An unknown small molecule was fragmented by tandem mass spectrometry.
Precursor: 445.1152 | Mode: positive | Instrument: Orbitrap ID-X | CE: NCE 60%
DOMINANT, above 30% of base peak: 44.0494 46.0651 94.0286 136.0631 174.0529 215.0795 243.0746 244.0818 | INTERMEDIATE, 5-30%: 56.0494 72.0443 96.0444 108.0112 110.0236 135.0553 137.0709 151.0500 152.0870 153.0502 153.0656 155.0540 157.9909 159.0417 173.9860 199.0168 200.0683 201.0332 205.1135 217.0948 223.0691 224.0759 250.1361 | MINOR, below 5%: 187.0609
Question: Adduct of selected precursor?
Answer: [M+H]+
Question: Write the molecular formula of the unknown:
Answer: C18H19F3N4O4S
Question: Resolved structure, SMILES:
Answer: CN(C)S(=O)(=O)c1c[nH]c(C(=O)N2CCNC(=O)C2c2ccc(C(F)(F)F)cc2)c1
